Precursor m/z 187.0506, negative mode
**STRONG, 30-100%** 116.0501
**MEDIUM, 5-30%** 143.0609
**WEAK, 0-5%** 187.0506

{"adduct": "[M-H]-", "neutral_mass": "188.0586", "candidate_formulas": "C7H12ClF3 (-0.5 ppm), C5H9ClN6 (+0.8 ppm), C5H8F4N2O (+3.2 ppm), C10H8N2O2 (-3.7 ppm)", "formula": "C10H8N2O2", "groups": "carboxylic acid, benzene ring, pyrazole", "smiles": "O=C(O)c1ccccc1-n1cccn1", "name": "2-(1H-pyrazol-1-yl)benzoic acid", "instrument": "Orbitrap ID-X", "collision_energy": "NCE 15%"}
